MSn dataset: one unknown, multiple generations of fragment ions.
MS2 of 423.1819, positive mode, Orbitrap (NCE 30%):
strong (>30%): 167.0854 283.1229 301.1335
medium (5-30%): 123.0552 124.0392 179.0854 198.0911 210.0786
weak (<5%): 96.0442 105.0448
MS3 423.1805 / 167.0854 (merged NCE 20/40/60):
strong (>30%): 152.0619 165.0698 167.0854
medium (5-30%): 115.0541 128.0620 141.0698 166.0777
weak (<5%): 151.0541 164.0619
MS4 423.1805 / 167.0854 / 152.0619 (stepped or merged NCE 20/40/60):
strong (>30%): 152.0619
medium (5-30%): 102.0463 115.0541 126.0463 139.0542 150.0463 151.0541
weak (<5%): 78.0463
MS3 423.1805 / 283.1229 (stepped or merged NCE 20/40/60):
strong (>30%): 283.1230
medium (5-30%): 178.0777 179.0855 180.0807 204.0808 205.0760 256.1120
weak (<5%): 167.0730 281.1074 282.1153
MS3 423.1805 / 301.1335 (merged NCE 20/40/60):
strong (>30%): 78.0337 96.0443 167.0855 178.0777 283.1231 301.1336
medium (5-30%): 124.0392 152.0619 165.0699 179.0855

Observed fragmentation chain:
C26H23N4O2+, minus C6H8N2O2 gives C20H15N2+
C26H23N4O2+, minus C6H6N2O gives C20H17N2O+
adduct: [M+H]+
formula: C26H22N4O2
smiles: O=C(NC(c1ccccc1)C(NC(=O)c1ccccn1)c1ccccc1)c1ccccn1
